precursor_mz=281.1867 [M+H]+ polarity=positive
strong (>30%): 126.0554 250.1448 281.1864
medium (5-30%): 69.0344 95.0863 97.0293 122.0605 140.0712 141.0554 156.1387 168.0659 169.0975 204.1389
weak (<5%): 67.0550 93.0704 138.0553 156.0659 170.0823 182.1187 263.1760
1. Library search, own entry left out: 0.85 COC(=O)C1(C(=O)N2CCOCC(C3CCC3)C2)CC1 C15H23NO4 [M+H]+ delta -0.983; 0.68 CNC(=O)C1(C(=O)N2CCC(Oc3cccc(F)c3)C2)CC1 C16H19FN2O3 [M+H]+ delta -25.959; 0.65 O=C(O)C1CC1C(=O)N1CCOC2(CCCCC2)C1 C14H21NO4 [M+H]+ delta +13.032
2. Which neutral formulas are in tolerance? C8H24N8OS (+0.2 ppm), C15H24N2O3 (+2.6 ppm), C10H25ClN6O (+5.7 ppm), C9H25N6O2P (+6.3 ppm); 13 CHNOPSFCl formulas within 10 ppm
3. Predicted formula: C15H24N2O3
4. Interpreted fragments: 250.1448 C14H20NO3+, 168.0659 C8H10NO3+, 156.1387 C9H18NO+, 140.0712 C7H10NO2+, 126.0554 C6H8NO2+, 122.0605 C7H8NO+, 97.0293 C5H5O2+, 95.0863 C7H11+
5. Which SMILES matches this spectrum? CNC(=O)C1(C(=O)N2CCOCC(C3CCC3)C2)CC1
6. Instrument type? Bruker timsTOF Pro 2
7. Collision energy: 20/40/60 eV combined
8. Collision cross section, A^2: 166.9
